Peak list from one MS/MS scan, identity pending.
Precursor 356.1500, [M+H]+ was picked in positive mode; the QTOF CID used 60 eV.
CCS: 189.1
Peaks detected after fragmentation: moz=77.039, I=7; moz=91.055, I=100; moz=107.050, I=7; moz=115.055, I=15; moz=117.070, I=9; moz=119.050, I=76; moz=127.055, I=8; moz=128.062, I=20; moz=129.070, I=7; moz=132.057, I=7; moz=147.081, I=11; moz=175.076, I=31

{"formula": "C20H21NO5", "smiles": "C(=O)(NC(C(=O)O)c1cccc(OC)c1)c1cccc(C2CCOC2)c1"}
